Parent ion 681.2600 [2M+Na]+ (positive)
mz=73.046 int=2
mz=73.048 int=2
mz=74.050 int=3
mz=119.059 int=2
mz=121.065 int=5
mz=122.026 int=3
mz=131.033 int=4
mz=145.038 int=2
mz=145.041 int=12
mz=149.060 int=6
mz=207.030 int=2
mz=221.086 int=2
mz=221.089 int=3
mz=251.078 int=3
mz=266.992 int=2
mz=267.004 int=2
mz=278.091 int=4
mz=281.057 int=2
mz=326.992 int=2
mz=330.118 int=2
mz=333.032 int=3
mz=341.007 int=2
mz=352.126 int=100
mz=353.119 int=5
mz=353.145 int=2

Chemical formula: C15H18F3N3O2
Identify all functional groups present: amide, urea, benzene ring, piperidine, aryl fluoride
2D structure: CN(C)C(=O)N1CCC(C(=O)Nc2cc(F)c(F)cc2F)CC1
Instrument: Bruker timsTOF Pro 2
CE: 60 eV
Collision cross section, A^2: 237.7
